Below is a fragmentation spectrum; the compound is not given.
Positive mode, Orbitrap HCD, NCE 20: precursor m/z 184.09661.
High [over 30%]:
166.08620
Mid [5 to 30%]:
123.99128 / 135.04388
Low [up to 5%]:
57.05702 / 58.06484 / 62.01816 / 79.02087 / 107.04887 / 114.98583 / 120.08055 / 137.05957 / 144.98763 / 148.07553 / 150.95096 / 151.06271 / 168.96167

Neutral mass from [M+H]+: 184.09661 - 1.0073 = 183.0893 Da.
My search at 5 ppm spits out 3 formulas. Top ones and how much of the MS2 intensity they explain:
C7H15F2NS 0.0 ppm, 5%
C9H13NO3 -1.1 ppm, 78%
C4H14ClN5O +3.5 ppm, 3%
Fragment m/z 166.08620 (C9H12NO2+) is derivable from C9H13NO3 only; C7H15F2NS lacks the atoms for it.
Fragment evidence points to C9H13NO3; deviation -1.1 ppm, 4 rings plus double bonds.
Main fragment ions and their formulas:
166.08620 C9H12NO2+, loss of water (H2O)
135.04388 C8H7O2+, loss of CH7NO
107.04887 C7H7O+, loss of C2H7NO2
Everything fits DL-Adrenaline, C9H13NO3, SMILES c1(O)cc(C(O)CNC)ccc1O.
Assign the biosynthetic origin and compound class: Alkaloids > Tyrosine alkaloids > Phenylethylamines
In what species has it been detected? Vicia faba, Homo sapiens, Hemidesmus indicus
